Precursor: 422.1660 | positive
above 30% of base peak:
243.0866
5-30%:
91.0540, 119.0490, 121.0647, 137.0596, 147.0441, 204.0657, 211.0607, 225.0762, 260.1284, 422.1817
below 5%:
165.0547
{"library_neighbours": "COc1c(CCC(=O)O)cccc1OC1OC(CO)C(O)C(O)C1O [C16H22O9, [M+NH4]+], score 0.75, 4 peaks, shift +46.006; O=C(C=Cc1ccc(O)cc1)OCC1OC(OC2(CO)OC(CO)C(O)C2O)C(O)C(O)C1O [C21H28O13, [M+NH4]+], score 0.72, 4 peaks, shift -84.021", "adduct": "[M+NH4]+", "formula": "C17H24O11", "rdbe": "6", "class": "Prenol lipids / Terpene glycosides", "np_class": "Terpenoids / Monoterpenoids / Iridoids monoterpenoids", "groups": "carboxylic acid; ester; alcohol; methoxy; glycoside", "name": "11-Methylforsythide", "smiles": "COC(=O)C1=COC(OC2OC(CO)C(O)C(O)C2O)C2C(C(=O)O)CCC12", "instrument": "Orbitrap ID-X", "collision_energy": "stepped or merged NCE 15/20/60"}
